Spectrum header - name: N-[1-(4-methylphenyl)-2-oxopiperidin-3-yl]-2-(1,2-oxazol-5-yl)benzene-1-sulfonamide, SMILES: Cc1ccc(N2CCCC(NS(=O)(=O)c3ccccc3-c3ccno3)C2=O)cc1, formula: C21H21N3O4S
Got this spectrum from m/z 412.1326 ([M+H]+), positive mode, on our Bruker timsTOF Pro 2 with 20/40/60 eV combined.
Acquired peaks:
160.113|1.00
412.134|0.86
175.124|0.15
89.039|0.13
153.001|0.12
116.050|0.10
120.081|0.09
208.007|0.07
118.066|0.07
203.118|0.06
159.104|0.06
109.011|0.05
277.064|0.05
158.097|0.05
133.088|0.04
91.055|0.04
CCS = 193.5
